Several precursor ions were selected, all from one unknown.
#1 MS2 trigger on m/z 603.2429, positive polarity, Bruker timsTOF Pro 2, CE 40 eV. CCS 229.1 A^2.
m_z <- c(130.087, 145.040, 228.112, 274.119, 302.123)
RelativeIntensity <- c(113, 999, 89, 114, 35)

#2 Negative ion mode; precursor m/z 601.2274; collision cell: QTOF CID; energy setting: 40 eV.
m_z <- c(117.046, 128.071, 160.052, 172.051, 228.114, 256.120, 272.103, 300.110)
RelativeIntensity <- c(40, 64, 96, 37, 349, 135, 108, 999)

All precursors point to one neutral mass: 301.1178 from 603.2429 as [2M+H]+, 301.1173 from 601.2274 as [2M-H]-.
FORMULA	C14H15N5O3
FRAGMENTS	from the [2M+H]+ precursor, 302.123 C14H16N5O3+; 130.087 C6H12NO2+
SMILES	CC1(C(=O)O)CCN(C(=O)c2ccc(-n3cnnn3)cc2)C1
